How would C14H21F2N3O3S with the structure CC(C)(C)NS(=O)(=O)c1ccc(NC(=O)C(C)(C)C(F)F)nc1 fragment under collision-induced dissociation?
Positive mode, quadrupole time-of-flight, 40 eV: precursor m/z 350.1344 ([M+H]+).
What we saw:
65.0197,31 / 73.0451,4 / 78.0335,3 / 93.0513,66 / 121.0462,7 / 157.0069,48 / 174.0330,4 / 175.0177,23 / 177.0131,2 / 184.0177,25 / 200.0128,47 / 202.0082,2 / 226.0652,13 / 246.0715,3 / 276.0614,100 / 278.0586,7 / 294.0719,80 / 296.0690,6
CCS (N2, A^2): 184.1
